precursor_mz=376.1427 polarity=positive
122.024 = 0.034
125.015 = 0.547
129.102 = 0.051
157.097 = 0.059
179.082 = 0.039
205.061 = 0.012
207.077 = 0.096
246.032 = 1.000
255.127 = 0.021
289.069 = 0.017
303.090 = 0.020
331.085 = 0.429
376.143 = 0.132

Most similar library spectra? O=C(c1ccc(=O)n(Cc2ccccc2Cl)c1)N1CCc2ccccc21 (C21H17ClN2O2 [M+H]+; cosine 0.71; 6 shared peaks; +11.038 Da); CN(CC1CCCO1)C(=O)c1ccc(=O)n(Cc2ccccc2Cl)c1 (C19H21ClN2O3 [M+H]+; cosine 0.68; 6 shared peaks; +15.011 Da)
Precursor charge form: [M+H]+
How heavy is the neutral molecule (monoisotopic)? 375.1350
Deduce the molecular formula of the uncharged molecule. C19H22ClN3O3
Fragmentation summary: 331.085 C17H16ClN2O3+; 246.032 C13H9ClNO2+; 207.077 C10H11N2O3+; 179.082 C9H11N2O2+; 157.097 C7H13N2O2+; 129.102 C6H13N2O+; 125.015 C7H6Cl+; 122.024 C6H4NO2+
Annotated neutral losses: C2H7N (dimethylamine or ethylamine) to 331.085
Enter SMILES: CCN(CC(=O)N(C)C)C(=O)c1ccc(=O)n(Cc2ccccc2Cl)c1
MS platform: Orbitrap ID-X
Collision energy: 20% (normalized)
